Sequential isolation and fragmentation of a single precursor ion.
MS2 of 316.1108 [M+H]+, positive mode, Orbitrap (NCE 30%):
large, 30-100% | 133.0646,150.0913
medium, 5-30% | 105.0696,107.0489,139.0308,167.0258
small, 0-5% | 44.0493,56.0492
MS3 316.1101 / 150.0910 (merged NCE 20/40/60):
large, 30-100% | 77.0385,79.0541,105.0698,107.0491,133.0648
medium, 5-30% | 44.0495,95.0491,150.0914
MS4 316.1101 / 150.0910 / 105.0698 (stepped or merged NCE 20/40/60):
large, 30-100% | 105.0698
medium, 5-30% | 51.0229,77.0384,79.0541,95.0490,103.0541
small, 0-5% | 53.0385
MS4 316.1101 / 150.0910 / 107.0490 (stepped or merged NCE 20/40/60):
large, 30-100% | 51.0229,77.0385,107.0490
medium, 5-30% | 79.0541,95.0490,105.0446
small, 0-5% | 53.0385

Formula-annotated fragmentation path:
C18H19ClNO2+, minus C9H7ClO gives C9H12NO+, minus CH3NO gives C8H9+
C18H19ClNO2+, minus C9H7ClO gives C9H12NO+, minus C2H5N gives C7H7O+
What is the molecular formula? C18H18ClNO2. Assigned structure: O=C(CCc1cccc(Cl)c1)NCC1COc2ccccc21.
